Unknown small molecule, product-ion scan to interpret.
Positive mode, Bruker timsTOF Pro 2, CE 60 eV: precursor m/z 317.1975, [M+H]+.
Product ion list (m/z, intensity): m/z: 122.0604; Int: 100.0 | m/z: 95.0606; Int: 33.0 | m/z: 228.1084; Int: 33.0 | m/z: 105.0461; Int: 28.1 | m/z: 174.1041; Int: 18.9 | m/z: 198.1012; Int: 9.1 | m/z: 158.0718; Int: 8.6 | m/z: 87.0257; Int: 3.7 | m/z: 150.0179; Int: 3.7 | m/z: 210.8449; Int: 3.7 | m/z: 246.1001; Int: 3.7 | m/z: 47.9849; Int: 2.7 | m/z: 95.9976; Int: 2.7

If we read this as [M+H]+, the neutral should be 317.1975 - 1.0073 = 316.1902 Da.
Elemental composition C17H24N4O2 (+0.9 ppm, RDBE 8), picked from 19 formulas within 10 ppm.
Product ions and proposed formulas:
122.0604 C7H8NO+, loss of C10H17N3O
105.0461 C6H5N2+, loss of C11H20N2O2
95.0606 C5H7N2+, loss of C12H18N2O2
Answer: N,2,5-trimethyl-N-[(1-methyl-1H-imidazol-2-yl)methyl]-1-(oxolan-3-yl)-1H-pyrrole-3-carboxamide; C17H24N4O2; Cc1cc(C(=O)N(C)Cc2nccn2C)c(C)n1C1CCOC1
